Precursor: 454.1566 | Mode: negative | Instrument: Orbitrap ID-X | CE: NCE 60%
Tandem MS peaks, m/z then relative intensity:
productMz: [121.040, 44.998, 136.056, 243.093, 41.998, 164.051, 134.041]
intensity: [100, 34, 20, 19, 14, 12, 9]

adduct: [M+HCOO]-
neutral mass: 409.1602
diagnostic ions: 41.998 = cyanate
formula: C23H21F2N3O2
smiles: c1(C(=O)NCc2ccc(F)c(C)c2)cncc(C(=O)NCc2ccc(F)c(C)c2)c1
